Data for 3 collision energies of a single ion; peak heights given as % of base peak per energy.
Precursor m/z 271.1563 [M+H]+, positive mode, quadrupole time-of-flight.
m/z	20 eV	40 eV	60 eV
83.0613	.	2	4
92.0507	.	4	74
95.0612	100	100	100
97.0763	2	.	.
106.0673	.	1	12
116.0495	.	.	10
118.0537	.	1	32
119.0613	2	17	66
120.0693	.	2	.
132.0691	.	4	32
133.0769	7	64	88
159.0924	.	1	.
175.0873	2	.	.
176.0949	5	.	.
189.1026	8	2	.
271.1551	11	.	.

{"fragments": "133.0769 C8H9N2+, 132.0691 C8H8N2+, 119.0613 C7H7N2+, 118.0537 C7H6N2+, 116.0495 C8H6N+, 106.0673 C7H8N+, 95.0612 C5H7N2+, 92.0507 C6H6N+", "formula": "C15H18N4O", "smiles": "c12ccccc1NC(=O)C(C)CN2Cc1ccnn1C"}
